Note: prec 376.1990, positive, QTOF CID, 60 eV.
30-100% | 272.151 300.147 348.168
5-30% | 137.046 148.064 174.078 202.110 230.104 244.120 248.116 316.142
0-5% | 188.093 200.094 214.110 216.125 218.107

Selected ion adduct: [M+H]+. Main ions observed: 348.168 C16H22N5O4+; 316.142 C15H18N5O3+; 300.147 C15H18N5O2+; 272.151 C14H18N5O+; 248.116 C11H14N5O2+; 244.120 C12H14N5O+; 202.110 C10H12N5+; 174.078 C8H8N5+. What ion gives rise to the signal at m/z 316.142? C15H18N5O3+. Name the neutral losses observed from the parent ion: C2H4 (ethylene) to 348.168. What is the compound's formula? C18H25N5O4. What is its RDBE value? 9. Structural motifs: ester, alcohol, aniline nitrogen, piperidine, imidazole, pyrimidine. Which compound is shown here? ethyl (3R)-1-(9-{[3-(hydroxymethyl)oxetan-3-yl]methyl}-9H-purin-6-yl)piperidine-3-carboxylate. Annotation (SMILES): C(=O)(OCC)C1CCCN(c2ncnc3c2ncn3CC2(CO)COC2)C1.
